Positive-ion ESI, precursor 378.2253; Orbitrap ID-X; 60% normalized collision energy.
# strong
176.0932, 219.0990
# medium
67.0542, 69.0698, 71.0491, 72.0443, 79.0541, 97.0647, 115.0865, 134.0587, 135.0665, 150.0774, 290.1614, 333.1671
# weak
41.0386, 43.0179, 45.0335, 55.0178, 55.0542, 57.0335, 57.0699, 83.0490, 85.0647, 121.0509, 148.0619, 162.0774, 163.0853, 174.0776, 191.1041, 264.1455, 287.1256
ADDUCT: [M+H]+
NEUTRAL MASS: 377.2175
PRECURSOR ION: C17H28N7O3+
FRAGMENTS: 219.0990 C9H11N6O+; 176.0932 C8H10N5+; 135.0665 C6H7N4+; 115.0865 C5H11N2O+; 71.0491 C4H7O+
FORMULA: C17H27N7O3
RDBE: 8
GROUPS: alcohol; urea; imidazole; pyrimidine
SMILES: C(C(O)C1CCCO1)n1cnc2c(N(C)CCNC(=O)N(C)C)ncnc21
